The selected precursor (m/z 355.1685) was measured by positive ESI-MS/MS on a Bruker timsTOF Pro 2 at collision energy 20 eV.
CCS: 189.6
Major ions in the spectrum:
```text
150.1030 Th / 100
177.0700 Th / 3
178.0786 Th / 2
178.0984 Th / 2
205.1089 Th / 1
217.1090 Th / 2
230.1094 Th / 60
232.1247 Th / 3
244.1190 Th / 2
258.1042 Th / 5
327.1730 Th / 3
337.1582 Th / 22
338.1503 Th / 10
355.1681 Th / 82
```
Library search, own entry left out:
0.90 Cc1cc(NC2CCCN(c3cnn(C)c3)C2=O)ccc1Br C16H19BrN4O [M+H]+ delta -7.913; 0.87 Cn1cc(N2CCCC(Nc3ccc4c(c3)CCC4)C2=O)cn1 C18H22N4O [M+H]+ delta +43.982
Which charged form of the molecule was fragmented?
[M+H]+
Assigned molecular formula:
C18H19FN6O
Peak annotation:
337.1582 C18H18FN6+, 230.1094 C13H13FN3+, 150.1030 C8H12N3+
Can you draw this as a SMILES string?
Cn1cc(N2CCCC(Nc3cnn(-c4ccccc4F)c3)C2=O)cn1
